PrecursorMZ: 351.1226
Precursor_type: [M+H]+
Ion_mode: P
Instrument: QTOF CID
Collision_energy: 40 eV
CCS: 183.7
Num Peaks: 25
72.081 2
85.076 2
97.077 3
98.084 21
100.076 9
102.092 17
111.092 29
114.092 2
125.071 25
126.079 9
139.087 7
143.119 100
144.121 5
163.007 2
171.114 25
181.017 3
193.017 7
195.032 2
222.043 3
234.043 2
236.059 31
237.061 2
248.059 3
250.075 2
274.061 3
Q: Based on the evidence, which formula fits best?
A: C16H19ClN4O3
Q: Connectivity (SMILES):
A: COCCN1CCN(Cc2nc3ccc(Cl)cc3c(=O)[nH]2)CC1=O
